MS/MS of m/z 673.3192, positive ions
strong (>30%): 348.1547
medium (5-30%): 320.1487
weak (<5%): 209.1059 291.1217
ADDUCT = [2M+Na]+
FORMULA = C16H19N7O
PRECURSOR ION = C32H38N14NaO2+
FRAGMENTS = 348.1547 C16H19N7NaO+
RDBE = 11
SMILES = c1c2n(c3ccccc13)CCCN(C(=O)NCc1nnn(C)n1)C2
INSTRUMENT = Bruker timsTOF Pro 2
COLLISION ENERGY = 40 eV
CCS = 242.4
